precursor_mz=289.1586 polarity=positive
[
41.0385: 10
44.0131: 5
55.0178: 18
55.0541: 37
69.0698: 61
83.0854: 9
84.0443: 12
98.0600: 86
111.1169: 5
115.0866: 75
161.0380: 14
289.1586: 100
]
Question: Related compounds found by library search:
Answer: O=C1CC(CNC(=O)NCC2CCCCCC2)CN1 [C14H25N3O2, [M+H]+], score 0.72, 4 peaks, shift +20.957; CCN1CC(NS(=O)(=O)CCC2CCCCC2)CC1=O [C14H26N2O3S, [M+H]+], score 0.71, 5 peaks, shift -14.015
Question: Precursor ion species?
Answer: [M+H]+
Question: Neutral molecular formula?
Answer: C13H24N2O3S
Question: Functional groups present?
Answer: lactam, sulfonamide
Question: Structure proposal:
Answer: O=C1CC(CNS(=O)(=O)CCC2CCCCC2)CN1
Question: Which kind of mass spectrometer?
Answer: Orbitrap ID-X, MSn scans merged into one pseudo-MS2
Question: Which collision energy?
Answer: merged NCE 20/30/40/60
